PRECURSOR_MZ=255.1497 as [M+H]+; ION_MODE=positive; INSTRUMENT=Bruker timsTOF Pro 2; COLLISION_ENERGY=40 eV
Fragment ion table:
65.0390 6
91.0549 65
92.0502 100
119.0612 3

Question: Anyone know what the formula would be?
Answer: C16H18N2O
Question: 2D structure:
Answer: Cc1cccc(C(=O)NCCCc2ccccc2)n1
